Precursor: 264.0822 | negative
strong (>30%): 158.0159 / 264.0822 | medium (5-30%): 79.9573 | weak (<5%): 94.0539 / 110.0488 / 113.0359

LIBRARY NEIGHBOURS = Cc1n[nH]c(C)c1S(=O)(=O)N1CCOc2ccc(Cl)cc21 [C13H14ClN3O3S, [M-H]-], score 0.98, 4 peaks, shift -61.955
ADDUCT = [M-H]-
NEUTRAL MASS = 265.0885
CANDIDATE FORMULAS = C9H13F6NO (-2.5 ppm), C10H9F2N7 (+2.7 ppm), C6H14F3N3O5 (+3.5 ppm), C12H15N3O2S (+3.7 ppm); 12 CHNOPSFCl formulas within 5 ppm
FORMULA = C12H15N3O2S
FRAGMENTS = 158.0159 C5H6N2O2S-
SMILES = Cc1[nH]nc(C)c1S(=O)(=O)N(C)c1ccccc1
INSTRUMENT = Orbitrap ID-X
COLLISION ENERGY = NCE 20
